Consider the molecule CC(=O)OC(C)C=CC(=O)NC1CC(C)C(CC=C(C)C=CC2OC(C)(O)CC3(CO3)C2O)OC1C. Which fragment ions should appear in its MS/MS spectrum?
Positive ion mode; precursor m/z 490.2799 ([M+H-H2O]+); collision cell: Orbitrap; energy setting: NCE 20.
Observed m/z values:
# > 30 %
98.0600 [C5H8NO+], 128.1071 [C7H14NO+], 154.0863 [C8H12NO2+], 268.1550 [C14H22NO4+], 412.2483 [C25H34NO4+], 430.2591 [C25H36NO5+]
# 5–30 %
110.0964 [C7H12N+], 297.1852 [C20H25O2+]
